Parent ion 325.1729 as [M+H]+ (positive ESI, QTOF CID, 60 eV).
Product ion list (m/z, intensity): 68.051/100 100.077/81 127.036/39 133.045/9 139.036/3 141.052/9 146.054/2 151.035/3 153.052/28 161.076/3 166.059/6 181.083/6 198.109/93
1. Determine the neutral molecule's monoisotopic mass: 324.1649
2. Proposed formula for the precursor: C17H23F2N2O2+
3. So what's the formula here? C17H22F2N2O2
4. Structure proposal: COC1CNC(C(=O)N2CCC(c3ccc(F)c(F)c3)CC2)C1
